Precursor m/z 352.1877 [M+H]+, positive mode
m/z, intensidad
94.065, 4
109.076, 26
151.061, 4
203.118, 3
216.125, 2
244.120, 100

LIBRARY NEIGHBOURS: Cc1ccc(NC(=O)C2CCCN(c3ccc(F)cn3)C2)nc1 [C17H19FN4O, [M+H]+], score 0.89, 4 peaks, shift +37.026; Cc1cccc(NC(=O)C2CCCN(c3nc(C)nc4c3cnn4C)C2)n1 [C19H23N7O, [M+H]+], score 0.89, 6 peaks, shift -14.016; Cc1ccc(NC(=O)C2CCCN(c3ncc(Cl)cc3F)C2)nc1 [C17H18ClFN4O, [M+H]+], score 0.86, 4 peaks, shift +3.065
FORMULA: C18H21N7O
SMILES: Cc1ccc(NC(=O)C2CCCN(c3ncnc4c3cnn4C)C2)nc1
INSTRUMENT: Orbitrap ID-X
COLLISION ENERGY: NCE 30
